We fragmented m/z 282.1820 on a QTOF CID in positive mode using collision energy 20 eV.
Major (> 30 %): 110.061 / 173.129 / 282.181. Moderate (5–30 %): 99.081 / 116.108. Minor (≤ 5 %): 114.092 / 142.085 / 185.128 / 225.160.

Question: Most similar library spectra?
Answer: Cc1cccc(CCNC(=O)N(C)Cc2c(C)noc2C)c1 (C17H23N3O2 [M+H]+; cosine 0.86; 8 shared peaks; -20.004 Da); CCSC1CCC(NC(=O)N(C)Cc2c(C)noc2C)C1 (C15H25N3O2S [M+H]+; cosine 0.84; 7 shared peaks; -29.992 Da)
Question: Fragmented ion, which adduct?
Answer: [M+H]+
Question: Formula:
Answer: C14H23N3O3
Question: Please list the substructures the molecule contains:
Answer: urea
Question: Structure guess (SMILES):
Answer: Cc1noc(C)c1CN(C)C(=O)NC(C)C1CCCO1
